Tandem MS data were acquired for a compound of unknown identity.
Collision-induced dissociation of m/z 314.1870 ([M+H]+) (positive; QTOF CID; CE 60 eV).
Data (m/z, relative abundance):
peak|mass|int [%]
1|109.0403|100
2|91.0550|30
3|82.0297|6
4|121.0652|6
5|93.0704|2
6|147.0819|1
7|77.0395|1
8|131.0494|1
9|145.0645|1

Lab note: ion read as [M+H]+, so M = 314.1870 - 1.0073 = 313.1797 Da.
Note: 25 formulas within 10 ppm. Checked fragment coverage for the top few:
C15H24FN3O3 -1.4 ppm, 98%
C18H23N3O2 +2.2 ppm, 100%
C16H28NO3P -3.1 ppm, 98%
C11H20FN9O +7.1 ppm, 100%
Result: C18H23N3O2 (+2.2 ppm, RDBE 9). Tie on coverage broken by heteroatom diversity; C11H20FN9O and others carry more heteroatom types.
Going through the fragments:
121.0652 C8H9O+, loss of C10H15N3O
109.0403 C5H5N2O+, loss of C13H19NO
91.0550 C7H7+, loss of C11H17N3O2; benzyl/tropylium
82.0297 C4H4NO+, loss of C14H20N2O
Proposed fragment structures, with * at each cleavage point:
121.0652 *Cc1ccccc1OC
109.0403 *C(=O)c1cn[nH]c1C
91.0550 *Cc1ccccc1*
Formula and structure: C18H23N3O2; [nH]1ncc(C(=O)N2CCC(Cc3ccccc3OC)CC2)c1C
